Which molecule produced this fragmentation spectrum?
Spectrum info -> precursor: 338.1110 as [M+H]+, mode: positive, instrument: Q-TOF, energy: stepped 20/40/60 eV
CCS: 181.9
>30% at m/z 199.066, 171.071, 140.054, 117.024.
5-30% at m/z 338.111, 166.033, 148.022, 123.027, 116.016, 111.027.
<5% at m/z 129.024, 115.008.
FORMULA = C14H19N5OS2
RDBE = 8
SMILES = CC(C)C(Sc1nnc(N)[nH]1)C(=O)N1CCc2sccc2C1
NAME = 2-[(5-amino-4H-1,2,4-triazol-3-yl)sulfanyl]-3-methyl-1-{4H,5H,6H,7H-thieno[3,2-c]pyridin-5-yl}butan-1-one
